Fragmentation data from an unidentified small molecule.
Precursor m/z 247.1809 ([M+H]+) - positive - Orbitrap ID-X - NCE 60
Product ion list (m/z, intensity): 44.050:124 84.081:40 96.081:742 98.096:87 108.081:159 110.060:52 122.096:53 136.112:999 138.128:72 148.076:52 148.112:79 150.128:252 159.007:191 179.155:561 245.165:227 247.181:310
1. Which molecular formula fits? C15H22N2O
2. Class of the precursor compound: Lupin alkaloids / Matrine alkaloids
3. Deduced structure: O=C1C=CCC2C3CCCN4CCCC(CN12)C34
4. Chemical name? Sophocarpine
5. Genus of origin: Sophora
